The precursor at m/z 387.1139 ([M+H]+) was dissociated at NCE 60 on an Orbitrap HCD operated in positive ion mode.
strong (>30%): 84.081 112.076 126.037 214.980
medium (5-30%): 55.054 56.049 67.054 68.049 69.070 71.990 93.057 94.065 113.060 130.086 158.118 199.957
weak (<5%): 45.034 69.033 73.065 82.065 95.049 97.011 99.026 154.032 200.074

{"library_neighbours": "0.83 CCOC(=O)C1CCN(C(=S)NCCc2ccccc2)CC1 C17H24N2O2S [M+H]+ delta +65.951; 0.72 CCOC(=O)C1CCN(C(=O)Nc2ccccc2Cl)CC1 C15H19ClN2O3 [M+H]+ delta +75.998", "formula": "C17H23ClN2O4S", "fragments": "126.037 C6H8NS+, 112.076 C6H10NO+, 94.065 C6H8N+, 84.081 C5H10N+, 71.990 C2H2NS+, 69.070 C5H9+, 67.054 C5H7+, 56.049 C3H6N+", "diagnostic_ions": "84.081 = tetrahydropyridinium (piperidine type)", "smiles": "CCOC(=O)C1CCN(C(=S)Nc2cc(OC)c(Cl)cc2OC)CC1"}
